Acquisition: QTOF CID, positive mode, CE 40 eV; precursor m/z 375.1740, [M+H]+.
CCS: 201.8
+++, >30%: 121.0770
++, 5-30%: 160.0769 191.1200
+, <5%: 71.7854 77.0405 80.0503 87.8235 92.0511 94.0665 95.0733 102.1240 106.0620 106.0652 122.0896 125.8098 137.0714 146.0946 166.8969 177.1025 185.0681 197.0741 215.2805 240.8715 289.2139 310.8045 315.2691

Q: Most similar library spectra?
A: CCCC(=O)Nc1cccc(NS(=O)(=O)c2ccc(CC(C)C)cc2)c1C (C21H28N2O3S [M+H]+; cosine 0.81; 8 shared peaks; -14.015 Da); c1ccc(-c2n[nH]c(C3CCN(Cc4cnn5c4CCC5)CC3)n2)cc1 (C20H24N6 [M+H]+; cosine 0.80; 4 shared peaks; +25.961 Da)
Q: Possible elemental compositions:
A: C20H26N2O3S (+0.8 ppm), C15H29F3N2OS2 (-1.6 ppm), C16H26N2O8 (-5.9 ppm), C16H32ClFO4S (-7.1 ppm), C16H27F4O3P (+8.9 ppm); 89 CHNOPSFCl formulas within 10 ppm
Q: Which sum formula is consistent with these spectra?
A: C20H26N2O3S
Q: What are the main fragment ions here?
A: 160.0769 C10H10NO+, 121.0770 C7H9N2+
Q: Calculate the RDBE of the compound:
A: 9
Q: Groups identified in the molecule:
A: amide, aniline nitrogen, sulfonamide, benzene ring
Q: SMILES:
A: CCCC(=O)Nc1cccc(NS(=O)(=O)c2ccc(CCC)cc2)c1C
